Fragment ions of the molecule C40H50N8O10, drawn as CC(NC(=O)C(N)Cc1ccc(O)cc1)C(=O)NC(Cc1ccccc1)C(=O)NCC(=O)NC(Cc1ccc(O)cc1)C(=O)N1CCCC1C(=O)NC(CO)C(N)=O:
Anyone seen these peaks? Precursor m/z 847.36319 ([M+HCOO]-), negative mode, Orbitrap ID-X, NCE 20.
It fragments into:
msms = {233.09259: (8, "C12H13N2O3-"), 250.12007: (8, "C12H16N3O3-"), 380.16324: 8, 437.18127: 33, 771.34515: (100, "C39H47N8O9-"), 783.34369: (24, "C40H47N8O9-"), 801.35529: (93, "C40H49N8O10-")}
